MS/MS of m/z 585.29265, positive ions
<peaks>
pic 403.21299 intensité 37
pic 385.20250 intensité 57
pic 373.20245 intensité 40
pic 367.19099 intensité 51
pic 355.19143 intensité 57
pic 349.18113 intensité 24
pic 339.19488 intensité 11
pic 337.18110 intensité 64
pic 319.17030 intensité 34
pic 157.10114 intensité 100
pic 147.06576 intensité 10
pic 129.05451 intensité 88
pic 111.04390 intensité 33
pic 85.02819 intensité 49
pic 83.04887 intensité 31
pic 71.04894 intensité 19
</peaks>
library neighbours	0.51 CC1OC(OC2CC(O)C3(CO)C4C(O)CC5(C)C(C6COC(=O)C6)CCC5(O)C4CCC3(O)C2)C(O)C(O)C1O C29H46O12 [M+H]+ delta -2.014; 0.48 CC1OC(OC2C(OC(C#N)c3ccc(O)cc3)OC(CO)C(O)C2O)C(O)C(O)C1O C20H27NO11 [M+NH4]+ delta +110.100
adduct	[M+H]+
formula	C29H44O12
name	ouabain
smiles	CC1OC(OC2CC(O)C3(CO)C4C(O)CC5(C)C(C6=CC(=O)OC6)CCC5(O)C4CCC3(O)C2)C(O)C(O)C1O
instrument	Orbitrap ID-X
collision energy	NCE 20%
